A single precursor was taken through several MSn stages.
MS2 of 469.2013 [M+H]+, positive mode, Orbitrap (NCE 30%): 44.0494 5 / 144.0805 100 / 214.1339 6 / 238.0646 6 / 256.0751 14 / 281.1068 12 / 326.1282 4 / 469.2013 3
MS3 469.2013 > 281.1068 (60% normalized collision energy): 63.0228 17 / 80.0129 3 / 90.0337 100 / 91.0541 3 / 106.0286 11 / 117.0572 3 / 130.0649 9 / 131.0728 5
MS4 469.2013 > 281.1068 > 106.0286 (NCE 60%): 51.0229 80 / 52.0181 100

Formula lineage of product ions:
C23H29N6O3S+ -(C11H12N2O)-> C12H17N4O2S+
1. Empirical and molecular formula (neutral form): C23H28N6O3S
2. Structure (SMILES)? CCC(C)n1nnc2cc(S(=O)(=O)N(C)CC(=O)NCCc3c[nH]c4ccccc34)ccc21
